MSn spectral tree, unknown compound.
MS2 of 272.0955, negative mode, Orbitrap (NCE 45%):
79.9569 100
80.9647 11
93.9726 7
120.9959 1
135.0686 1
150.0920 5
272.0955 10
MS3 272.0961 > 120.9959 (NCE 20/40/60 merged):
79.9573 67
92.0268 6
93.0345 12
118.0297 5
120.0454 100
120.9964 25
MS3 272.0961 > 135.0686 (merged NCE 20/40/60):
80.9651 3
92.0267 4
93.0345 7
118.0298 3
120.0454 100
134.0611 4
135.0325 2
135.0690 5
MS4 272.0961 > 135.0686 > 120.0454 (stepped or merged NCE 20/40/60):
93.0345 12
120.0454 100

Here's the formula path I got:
C12H18NO4S- -(C9H13NO)-> C3H5O3S-
C12H18NO4S- -(C4H9O3S)-> C8H9NO- -(CH3)-> C7H6NO-
- Ion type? [M-H]-
- Suggest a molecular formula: C12H19NO4S
- Write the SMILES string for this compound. CCN(CCCS(=O)(=O)O)c1cccc(OC)c1
